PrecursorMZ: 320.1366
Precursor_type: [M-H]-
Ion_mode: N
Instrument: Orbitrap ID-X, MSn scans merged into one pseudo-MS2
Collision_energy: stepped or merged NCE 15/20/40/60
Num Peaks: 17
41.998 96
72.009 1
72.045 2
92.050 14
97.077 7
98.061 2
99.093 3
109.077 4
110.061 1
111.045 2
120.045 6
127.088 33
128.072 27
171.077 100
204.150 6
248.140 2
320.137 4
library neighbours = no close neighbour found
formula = C14H19N5O4
groups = carboxylic acid, primary amine, carbamate, benzene ring
smiles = [N-]=[N+]=Nc1ccccc1COC(=O)NCCCCC(N)C(=O)O
